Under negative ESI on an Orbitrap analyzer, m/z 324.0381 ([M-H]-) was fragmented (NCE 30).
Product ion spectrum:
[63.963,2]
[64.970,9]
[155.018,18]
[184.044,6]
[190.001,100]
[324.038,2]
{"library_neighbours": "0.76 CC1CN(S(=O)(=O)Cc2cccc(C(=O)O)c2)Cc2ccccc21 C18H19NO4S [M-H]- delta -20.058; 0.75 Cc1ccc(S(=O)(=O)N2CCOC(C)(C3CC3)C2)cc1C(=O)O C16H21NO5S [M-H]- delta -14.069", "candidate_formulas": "C7H12F5N5S2 (-0.2 ppm), C15H11N5S2 (-0.6 ppm), C14H15NO4S2 (+3.5 ppm), C17H12ClN3S (+4.1 ppm), C19H10ClF2N (-4.9 ppm); 41 CHNOPSFCl formulas within 5 ppm", "formula": "C14H15NO4S2", "fragments": "190.001 C6H8NO2S2-, 184.044 C8H10NO2S-, 155.018 C7H7O2S-, 64.970 HO2S-", "smiles": "Cc1ccc(C(=O)O)cc1S(=O)(=O)N(C)Cc1cccs1"}
